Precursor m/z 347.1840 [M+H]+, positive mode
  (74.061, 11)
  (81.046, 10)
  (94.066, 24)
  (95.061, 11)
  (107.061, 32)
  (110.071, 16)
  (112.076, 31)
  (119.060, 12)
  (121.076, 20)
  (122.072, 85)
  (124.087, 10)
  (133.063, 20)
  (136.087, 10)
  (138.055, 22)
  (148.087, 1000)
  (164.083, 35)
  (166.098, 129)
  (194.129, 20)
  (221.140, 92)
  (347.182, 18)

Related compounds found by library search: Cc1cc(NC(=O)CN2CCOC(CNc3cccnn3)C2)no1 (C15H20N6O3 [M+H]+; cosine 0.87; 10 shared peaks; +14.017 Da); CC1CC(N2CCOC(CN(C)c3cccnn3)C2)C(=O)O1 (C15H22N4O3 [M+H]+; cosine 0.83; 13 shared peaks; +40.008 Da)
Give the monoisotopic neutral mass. 346.1753
State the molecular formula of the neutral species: C16H22N6O3
Elemental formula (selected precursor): C16H23N6O3+
Fragment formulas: 221.140 C11H17N4O+, 166.098 C8H12N3O+, 164.083 C8H10N3O+, 148.087 C8H10N3+, 122.072 C6H8N3+, 112.076 C6H10NO+, 107.061 C6H7N2+
Inferred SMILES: Cc1cc(NC(=O)CN2CCOC(CN(C)c3cccnn3)C2)no1
Which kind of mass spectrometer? Bruker timsTOF Pro 2
Energy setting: 40 eV
Collision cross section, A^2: 178.7
